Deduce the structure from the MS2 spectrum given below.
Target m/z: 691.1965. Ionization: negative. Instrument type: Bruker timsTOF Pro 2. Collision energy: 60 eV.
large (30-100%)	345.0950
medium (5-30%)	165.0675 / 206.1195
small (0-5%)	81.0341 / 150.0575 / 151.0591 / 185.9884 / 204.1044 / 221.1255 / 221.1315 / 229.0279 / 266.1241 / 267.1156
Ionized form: [2M-H]-. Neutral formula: C14H22N2O4S2. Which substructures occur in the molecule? amide; sulfonamide; thioether; furan. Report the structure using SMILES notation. CCC1(CC)CN(C(=O)c2cc(S(N)(=O)=O)oc2C)CCS1.
